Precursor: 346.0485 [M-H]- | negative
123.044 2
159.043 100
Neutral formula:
C13H12F3N3O3S
Which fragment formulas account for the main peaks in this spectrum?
159.043 C8H6F3-
Which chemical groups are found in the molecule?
sulfonamide, benzene ring, trifluoromethyl
Putative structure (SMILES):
O=S(=O)(Cc1ccccc1C(F)(F)F)Nc1noc(C2CC2)n1
Name:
N-(5-cyclopropyl-1,2,4-oxadiazol-3-yl)-1-[2-(trifluoromethyl)phenyl]methanesulfonamide
MS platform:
Bruker timsTOF Pro 2
CE:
40 eV
Collision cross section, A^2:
173.0
